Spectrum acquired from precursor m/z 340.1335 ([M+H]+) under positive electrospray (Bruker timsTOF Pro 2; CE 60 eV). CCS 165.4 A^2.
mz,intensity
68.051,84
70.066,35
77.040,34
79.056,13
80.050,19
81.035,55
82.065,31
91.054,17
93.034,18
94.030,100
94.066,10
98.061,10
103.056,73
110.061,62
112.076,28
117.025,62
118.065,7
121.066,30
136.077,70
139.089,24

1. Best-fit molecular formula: C15H21N3O4S
2. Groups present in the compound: sulfonamide; pyrrolidine; furan
3. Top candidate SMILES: CN(Cc1c(C)noc1C)S(=O)(=O)N1CCCC1c1ccco1
